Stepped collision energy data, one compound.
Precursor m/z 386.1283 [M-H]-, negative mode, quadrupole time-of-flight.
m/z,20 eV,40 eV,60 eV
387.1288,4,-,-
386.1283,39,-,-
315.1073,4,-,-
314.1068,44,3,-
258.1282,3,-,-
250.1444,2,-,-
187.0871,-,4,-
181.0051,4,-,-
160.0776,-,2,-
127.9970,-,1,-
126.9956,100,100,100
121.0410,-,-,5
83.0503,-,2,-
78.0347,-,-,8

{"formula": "C20H22ClN3O3", "smiles": "CC(Oc1ccccc1Cl)C(=O)NC1CCN(C(=O)c2ccncc2)CC1"}
